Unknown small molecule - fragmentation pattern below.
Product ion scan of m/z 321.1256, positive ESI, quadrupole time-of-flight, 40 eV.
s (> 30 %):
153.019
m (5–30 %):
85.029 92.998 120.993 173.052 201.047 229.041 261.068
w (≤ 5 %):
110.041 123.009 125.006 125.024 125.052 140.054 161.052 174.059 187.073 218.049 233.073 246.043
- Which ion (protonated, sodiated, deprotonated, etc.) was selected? [M+H]+
- Exact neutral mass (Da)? 320.1172
- What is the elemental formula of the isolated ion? C16H18FN2O4+
- Assigned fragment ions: 261.068 C13H10FN2O3+, 229.041 C12H6FN2O2+, 201.047 C11H6FN2O+, 174.059 C10H7FN2+, 173.052 C10H6FN2+, 153.019 C7H5O4+, 92.998 C5HO2+, 85.029 C4H5O2+
- Which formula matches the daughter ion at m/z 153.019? C7H5O4+
- Loss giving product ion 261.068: C3H8O
- Formula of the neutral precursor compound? C16H17FN2O4
- Degree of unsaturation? 9
- Which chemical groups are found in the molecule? ester; amide; methoxy; aniline nitrogen; benzene ring; furan; aryl fluoride
- Structure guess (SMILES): COC(=O)c1coc(C(=O)Nc2ccc(F)cc2NC(C)C)c1
